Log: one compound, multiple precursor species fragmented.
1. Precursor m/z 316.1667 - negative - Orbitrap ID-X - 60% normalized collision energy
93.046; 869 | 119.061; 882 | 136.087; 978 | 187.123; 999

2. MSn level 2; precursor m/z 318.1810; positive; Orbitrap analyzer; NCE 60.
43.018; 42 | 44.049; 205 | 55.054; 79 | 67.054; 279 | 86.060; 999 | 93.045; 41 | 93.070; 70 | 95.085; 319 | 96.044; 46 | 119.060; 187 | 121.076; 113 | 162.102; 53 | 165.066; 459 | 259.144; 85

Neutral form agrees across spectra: 317.1740 from 316.1667 as [M-H]-; 317.1737 from 318.1810 as [M+H]+.
Question: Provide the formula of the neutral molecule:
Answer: C17H23N3O3
Question: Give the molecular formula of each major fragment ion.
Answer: from the [M-H]- precursor, 136.087 C7H10N3-; 119.061 C7H7N2-; 93.046 C5H5N2-
Question: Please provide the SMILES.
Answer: CC(=O)N1CCN(c2cccc(C(=O)O)n2)CC12CCCCC2
